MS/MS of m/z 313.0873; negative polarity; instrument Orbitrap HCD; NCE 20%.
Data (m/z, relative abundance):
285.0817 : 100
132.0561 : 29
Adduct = [M-H]-
Candidate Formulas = C14H14N6OS (-1.3 ppm), C10H16F6O4 (-2.2 ppm), C10H17ClF2N4O3 (-3.7 ppm); 31 CHNOPSFCl formulas within 5 ppm
Formula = C14H14N6OS
Smiles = Cc1sc(-n2cnnn2)c(C(=O)NCc2ccccn2)c1C
